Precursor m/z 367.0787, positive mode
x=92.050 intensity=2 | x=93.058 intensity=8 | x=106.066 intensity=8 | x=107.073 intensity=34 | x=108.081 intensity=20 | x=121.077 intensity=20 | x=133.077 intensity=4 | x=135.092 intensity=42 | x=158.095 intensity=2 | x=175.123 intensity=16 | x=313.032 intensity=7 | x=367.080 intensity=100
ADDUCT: [M+H]+
CANDIDATE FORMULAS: C16H18N2O4S2 (+1.7 ppm), C11H11ClN10O3 (+2.8 ppm), C10H15ClN6O7 (+6.4 ppm), C16H11ClN8O (-8.2 ppm); 160 CHNOPSFCl formulas within 10 ppm
FORMULA: C16H18N2O4S2
FRAGMENTS: 313.032 C12H13N2O4S2+, 175.123 C11H15N2+, 135.092 C8H11N2+, 121.077 C7H9N2+, 108.081 C7H10N+, 107.073 C7H9N+, 106.066 C7H8N+, 93.058 C6H7N+
SMILES: Cc1ccc(CN(CC2CC2)S(=O)(=O)c2csc(C(=O)O)c2)cn1
INSTRUMENT: Bruker timsTOF Pro 2
COLLISION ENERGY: 20/40/60 eV combined
CCS: 185.5
